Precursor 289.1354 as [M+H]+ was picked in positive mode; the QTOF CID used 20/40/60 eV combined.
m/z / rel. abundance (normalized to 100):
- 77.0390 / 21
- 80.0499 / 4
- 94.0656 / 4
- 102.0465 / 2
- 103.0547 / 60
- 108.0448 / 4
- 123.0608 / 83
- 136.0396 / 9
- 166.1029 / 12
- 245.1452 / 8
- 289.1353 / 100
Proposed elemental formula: C16H17FN2O2. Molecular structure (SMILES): CN(CCc1ccc(F)cc1)Cc1ncccc1C(=O)O.
